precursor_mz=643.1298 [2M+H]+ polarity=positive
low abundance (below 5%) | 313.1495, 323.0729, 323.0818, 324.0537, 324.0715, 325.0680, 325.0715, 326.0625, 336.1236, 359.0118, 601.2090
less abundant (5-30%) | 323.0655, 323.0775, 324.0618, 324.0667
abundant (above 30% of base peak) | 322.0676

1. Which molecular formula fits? C14H15N3O2S2
2. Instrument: Bruker timsTOF Pro 2
3. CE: 20 eV
4. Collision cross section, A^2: 249.0
